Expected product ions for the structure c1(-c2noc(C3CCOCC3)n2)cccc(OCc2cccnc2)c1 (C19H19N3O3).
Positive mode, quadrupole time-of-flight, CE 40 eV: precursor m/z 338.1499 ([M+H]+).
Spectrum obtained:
mz: 67.0545, int: 23
mz: 85.0647, int: 37
mz: 92.0498, int: 112
mz: 93.0576, int: 999
mz: 226.0982, int: 36
